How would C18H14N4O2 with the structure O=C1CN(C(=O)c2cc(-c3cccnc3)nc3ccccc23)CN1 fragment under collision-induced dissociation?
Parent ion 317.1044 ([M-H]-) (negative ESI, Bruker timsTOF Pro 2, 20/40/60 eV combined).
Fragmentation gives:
mz;norm. int.;Annotation
83.025;48.7;C3H3N2O-
204.070;3.8;C14H8N2-
205.077;61.7;C14H9N2-
244.088;47.9;C16H10N3-
260.083;50.7;C16H10N3O-
274.100;8.1;C17H12N3O-
288.078;80.4;C17H10N3O2-
317.105;100.0;C18H13N4O2-
Ion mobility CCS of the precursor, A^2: 185.4
